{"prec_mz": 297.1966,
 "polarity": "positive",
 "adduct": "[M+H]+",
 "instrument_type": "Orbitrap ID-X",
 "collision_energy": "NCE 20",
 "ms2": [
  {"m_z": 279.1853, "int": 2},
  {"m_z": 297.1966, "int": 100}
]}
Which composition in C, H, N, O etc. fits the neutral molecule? C19H24N2O. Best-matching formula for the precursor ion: C19H25N2O+. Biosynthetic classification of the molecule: Alkaloids; Tryptophan alkaloids; Aspidosperma type. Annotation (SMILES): c12ccccc1n1c3c2CCN2CCCC(CC)(CC1O)C32. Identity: 14-Isoeburnamine.
